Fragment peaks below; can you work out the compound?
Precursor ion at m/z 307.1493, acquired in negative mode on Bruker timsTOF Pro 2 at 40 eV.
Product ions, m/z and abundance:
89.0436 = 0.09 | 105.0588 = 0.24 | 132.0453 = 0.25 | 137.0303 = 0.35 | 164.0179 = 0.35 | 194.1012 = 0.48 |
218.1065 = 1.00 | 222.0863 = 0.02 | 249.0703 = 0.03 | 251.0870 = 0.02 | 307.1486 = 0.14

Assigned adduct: [M-H]-. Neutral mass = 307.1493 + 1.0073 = 308.1566 Da.
Mass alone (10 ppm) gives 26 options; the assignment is C16H24N2O2S, error +2.4 ppm, RDBE 6.
Annotated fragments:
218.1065 C12H14N2O2-, loss of C4H9S
194.1012 C11H16NS-, loss of C5H7NO2
164.0179 C8H6NOS-, loss of C8H17NO
137.0303 C7H7NS-, loss of C9H16NO2
132.0453 C8H6NO-, loss of C8H17NOS
105.0588 C7H7N-, loss of C9H16NO2S
89.0436 C4H9S-, loss of C12H14N2O2
Cleaved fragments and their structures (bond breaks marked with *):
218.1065 *Cc1cccc(NC(=O)C2COCCN2)c1
194.1012 *Nc1cccc(CSC(C)(C)C)c1
164.0179 *SCc1cccc(NC(*)=O)c1
137.0303 *Nc1cccc(CS*)c1
Annotation: CC(C)(C)SCc1cccc(NC(=O)C2COCCN2)c1, C16H24N2O2S
